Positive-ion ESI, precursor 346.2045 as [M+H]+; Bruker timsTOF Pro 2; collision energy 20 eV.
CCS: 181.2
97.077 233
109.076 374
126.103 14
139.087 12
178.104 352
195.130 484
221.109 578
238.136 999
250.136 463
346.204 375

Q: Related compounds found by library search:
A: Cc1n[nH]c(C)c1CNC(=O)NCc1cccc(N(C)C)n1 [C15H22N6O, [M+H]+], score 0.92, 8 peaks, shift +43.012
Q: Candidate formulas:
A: C18H24FN5O (+2.1 ppm), C18H32FNS2 (+3.5 ppm), C13H27N7O2S (+7.3 ppm), C18H29F2NOS (+9.9 ppm); 27 CHNOPSFCl formulas within 10 ppm
Q: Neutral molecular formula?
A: C18H24FN5O
Q: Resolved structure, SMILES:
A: Cc1n[nH]c(C)c1CNC(=O)NC1CCCN(c2ccccc2F)C1
Q: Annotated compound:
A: 3-[(3,5-dimethyl-1H-pyrazol-4-yl)methyl]-1-[1-(2-fluorophenyl)piperidin-3-yl]urea
